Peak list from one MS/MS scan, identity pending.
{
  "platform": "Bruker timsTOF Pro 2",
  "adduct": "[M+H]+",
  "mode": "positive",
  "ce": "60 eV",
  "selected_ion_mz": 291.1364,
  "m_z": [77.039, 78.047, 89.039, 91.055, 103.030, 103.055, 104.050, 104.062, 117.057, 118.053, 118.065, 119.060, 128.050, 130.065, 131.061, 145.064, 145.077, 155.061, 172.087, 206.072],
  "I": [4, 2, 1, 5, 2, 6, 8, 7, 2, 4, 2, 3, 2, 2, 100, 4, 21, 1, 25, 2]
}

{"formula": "C16H14N6", "name": "2-({1-[4-(1H-1,2,4-triazol-1-yl)phenyl]ethyl}amino)pyridine-3-carbonitrile", "smiles": "N(c1ncccc1C#N)C(C)c1ccc(-n2cncn2)cc1"}
